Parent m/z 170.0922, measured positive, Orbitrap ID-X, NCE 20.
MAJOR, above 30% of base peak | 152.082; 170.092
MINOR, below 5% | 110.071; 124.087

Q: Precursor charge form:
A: [M+H]+
Q: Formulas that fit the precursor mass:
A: C7H11N3O2 (-1.2 ppm)
Q: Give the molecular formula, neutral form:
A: C7H11N3O2
Q: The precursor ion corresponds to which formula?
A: C7H12N3O2+
Q: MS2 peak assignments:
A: 152.082 C7H10N3O+, 110.071 C5H8N3+
Q: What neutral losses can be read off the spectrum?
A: H2O (water) to 152.082, C2H4O2 (acetic acid) to 110.071
Q: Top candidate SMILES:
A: n1(C)c(C)nnc1CCC(=O)O
